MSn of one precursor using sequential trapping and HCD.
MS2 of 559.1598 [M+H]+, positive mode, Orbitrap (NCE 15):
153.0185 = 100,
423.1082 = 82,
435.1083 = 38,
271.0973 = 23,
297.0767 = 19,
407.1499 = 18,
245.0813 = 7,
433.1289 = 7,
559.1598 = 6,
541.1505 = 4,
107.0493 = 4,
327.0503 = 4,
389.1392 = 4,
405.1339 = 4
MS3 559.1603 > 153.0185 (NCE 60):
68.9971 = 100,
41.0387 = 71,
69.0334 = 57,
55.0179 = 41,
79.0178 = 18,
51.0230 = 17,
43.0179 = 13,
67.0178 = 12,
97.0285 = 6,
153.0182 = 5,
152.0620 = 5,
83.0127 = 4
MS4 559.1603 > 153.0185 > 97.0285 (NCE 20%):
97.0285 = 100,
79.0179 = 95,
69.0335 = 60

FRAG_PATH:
C31H27O10+ -(C24H22O6)-> C7H5O4+ -(C2O2)-> C5H5O2+
formula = C31H26O10
smiles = COc1ccc(C2Oc3cc(O)cc(O)c3C(=O)C2c2c(O)cc3c(c2O)CC(O)C(c2ccc(O)cc2)O3)cc1
